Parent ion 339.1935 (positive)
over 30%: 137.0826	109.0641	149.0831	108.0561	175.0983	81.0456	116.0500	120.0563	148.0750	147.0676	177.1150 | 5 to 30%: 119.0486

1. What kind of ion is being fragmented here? [M+H]+
2. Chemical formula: C18H22N6O
3. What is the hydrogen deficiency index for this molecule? 11
4. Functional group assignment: methoxy, secondary amine, nitrile, benzene ring, pyrrolidine, pyrimidine
5. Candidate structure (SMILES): CNc1nccc(N2CC(NCc3ccc(C#N)cc3)C(OC)C2)n1
6. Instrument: Bruker timsTOF Pro 2
7. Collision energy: 60 eV
8. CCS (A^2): 194.8
